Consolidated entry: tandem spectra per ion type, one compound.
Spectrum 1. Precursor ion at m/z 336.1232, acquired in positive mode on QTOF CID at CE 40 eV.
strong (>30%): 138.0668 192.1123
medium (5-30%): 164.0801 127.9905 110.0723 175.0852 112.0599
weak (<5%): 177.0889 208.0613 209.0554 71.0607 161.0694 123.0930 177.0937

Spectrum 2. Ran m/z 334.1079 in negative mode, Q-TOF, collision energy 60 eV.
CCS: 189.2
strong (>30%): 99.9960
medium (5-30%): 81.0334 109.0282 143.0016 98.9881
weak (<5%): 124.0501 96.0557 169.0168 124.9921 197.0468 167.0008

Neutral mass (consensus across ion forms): 335.1159 from 336.1232 as [M+H]+; 335.1152 from 334.1079 as [M-H]-
Formula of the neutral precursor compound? C15H18ClN5O2. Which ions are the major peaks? from the [M+H]+ precursor, 138.0668 C6H8N3O+; 127.9905 C5H3ClNO+; 110.0723 C5H8N3+. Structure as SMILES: Cn1ccnc(N2CCC(NC(=O)c3cc(Cl)c[nH]3)CC2)c1=O.
